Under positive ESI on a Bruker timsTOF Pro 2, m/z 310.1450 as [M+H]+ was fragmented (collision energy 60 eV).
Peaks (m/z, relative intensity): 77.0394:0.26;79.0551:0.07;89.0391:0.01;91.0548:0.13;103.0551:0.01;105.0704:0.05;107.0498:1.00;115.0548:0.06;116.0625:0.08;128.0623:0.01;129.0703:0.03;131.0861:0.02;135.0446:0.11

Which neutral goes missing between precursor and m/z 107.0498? C12H13NO2
Are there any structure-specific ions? 91.0548 = benzyl/tropylium, 77.0394 = phenyl
Give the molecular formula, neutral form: C19H19NO3
Rings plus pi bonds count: 11
Give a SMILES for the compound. Cc1cccc(C2(C(=O)NCc3ccc(C(=O)O)cc3)CC2)c1
Q: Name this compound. 4-({[1-(3-methylphenyl)cyclopropyl]formamido}methyl)benzoic acid
